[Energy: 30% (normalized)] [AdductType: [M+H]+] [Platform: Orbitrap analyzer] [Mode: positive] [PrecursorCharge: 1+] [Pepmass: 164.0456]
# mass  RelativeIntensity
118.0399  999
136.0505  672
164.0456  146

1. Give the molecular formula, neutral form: C7H5N3O2
2. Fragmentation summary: 136.0505 C6H6N3O+, 118.0399 C6H4N3+
3. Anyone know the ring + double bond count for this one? 7
4. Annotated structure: O=C(O)c1ncnc2[nH]ccc12
5. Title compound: 7H-PYRROLO[2,3-D]PYRIMIDINE-4-CARBOXYLIC ACID
